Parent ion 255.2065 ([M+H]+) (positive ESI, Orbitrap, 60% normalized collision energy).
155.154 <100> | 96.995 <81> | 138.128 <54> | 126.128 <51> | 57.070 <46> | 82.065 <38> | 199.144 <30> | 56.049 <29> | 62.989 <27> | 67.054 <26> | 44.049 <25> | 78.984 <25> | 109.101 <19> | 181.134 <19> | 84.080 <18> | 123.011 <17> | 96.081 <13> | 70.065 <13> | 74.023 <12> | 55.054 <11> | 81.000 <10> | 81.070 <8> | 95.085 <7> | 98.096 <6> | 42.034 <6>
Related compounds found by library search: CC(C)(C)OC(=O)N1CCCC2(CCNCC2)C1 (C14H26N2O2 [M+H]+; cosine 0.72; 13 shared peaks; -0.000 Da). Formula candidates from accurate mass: C14H26N2O2 (-0.8 ppm). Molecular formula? C14H26N2O2. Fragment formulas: 155.154 C9H19N2+, 138.128 C9H16N+, 126.128 C8H16N+. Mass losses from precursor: C5H8O2 (a Boc group, as isobutene + CO2) to 155.154. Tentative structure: CC(C)(C)OC(=O)N1CC(CC2CCNCC2)C1.
